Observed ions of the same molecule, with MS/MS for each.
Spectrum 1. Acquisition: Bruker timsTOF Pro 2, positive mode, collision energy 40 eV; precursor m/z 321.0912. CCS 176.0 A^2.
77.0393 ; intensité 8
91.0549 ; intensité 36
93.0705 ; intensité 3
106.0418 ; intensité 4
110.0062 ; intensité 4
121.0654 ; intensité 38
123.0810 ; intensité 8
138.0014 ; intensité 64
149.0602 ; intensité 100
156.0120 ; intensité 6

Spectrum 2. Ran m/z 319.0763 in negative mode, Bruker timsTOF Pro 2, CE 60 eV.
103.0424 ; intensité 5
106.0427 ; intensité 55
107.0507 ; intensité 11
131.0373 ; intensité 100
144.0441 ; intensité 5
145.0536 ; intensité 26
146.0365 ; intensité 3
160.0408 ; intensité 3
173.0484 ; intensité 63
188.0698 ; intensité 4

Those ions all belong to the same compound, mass 320.0839 from 321.0912 as [M+H]+, 320.0836 from 319.0763 as [M-H]-.
Deduce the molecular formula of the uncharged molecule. C15H16N2O4S. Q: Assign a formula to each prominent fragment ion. from the [M+H]+ precursor, 149.0602 C9H9O2+; 138.0014 C6H4NOS+; 123.0810 C8H11O+; 121.0654 C8H9O+; 91.0549 C7H7+. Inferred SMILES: C(CNC(=O)c1ccc(C)c(OC)c1)c1nc(C(=O)O)cs1.
